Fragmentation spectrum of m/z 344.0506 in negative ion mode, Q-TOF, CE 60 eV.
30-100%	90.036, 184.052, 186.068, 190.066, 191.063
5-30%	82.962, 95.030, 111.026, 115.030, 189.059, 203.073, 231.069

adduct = [M-H]-
formula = C16H12FN3O3S
fragments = 184.052 C10H6N3O-, 95.030 C6H4F-
smiles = O=c1ccc(-c2cccc(NS(=O)(=O)c3ccccc3F)c2)n[nH]1
name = 2-fluoro-N-[3-(6-oxo-1,6-dihydropyridazin-3-yl)phenyl]benzene-1-sulfonamide
